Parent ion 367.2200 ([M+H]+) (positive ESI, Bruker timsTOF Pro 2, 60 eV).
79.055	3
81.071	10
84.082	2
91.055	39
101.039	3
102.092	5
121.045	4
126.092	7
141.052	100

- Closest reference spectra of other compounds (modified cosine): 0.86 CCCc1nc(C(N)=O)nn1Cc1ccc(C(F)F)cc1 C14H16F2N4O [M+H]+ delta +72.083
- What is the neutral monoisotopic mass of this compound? 366.2119
- Possible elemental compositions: C15H26N8O3 (-0.2 ppm), C20H28F2N2O2 (+2.3 ppm), C14H31ClN6O3 (-5.2 ppm), C17H35ClN2O2S (+5.3 ppm), C26H26N2 (+8.5 ppm); 38 CHNOPSFCl formulas within 10 ppm
- State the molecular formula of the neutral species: C20H28F2N2O2
- Fragmentation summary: 141.052 C8H7F2+, 91.055 C7H7+, 81.071 C6H9+
- Resolved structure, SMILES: CC(C)(C)C(=O)NC1CCC(C(=O)NCc2ccc(C(F)F)cc2)CC1
